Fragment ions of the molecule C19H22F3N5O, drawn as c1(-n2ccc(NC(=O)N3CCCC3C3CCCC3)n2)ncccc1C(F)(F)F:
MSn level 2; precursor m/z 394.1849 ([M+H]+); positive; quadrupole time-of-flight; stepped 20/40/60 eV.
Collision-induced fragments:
81.0706 (I=9)[C6H9+] 140.1443 (I=9)[C9H18N+] 189.0581 (I=11) 209.0644 (I=16) 235.0434 (I=41)[C10H5F2N4O+]
255.0497 (I=25)[C10H6F3N4O+] 394.1865 (I=100)[C19H23F3N5O+]
Collision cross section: 190.3
